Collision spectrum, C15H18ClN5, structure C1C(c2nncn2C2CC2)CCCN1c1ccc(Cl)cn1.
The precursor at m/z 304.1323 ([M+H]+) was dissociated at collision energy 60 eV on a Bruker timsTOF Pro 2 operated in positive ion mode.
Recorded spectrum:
mz,intensity,formula
111.9952,100,C5H3ClN+
155.0374,90,C7H8ClN2+
134.0719,32,C7H8N3+
119.0608,32,C7H7N2+
153.0216,30,C7H6ClN2+
136.0870,27,C7H10N3+
Ion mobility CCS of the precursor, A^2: 166.7
